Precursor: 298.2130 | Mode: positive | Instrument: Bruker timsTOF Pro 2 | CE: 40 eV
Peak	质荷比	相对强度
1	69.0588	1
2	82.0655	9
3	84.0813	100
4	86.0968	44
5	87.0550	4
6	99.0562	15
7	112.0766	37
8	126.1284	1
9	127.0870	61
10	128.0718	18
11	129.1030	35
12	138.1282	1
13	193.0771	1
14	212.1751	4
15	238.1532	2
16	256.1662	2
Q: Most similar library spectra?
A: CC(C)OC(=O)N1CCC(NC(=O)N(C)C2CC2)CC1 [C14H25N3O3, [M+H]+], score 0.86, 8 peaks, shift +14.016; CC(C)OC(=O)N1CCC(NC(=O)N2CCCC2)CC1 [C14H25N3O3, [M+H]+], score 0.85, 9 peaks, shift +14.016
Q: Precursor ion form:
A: [M+H]+
Q: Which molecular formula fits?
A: C15H27N3O3
Q: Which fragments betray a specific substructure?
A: 84.0813 = tetrahydropyridinium (piperidine type)
Q: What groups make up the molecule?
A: urea; carbamate; piperidine
Q: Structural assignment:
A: CC(C)OC(=O)N1CCC(NC(=O)N(C)CC2CC2)CC1
